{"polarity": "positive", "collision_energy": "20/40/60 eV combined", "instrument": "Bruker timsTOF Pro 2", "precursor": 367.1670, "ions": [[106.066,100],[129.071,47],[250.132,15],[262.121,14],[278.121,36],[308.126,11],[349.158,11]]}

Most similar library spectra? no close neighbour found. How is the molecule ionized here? [M+H]+. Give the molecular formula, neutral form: C21H22N2O4. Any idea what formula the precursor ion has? C21H23N2O4+. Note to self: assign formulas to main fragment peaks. 349.158 C21H21N2O3+, 278.121 C18H16NO2+, 250.132 C13H18N2O3+, 129.071 C10H9+, 106.066 C7H8N+. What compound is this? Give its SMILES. C1c2ccccc2CC1(CC(=O)Nc1ccc(CNC(C)=O)cc1)C(=O)O.
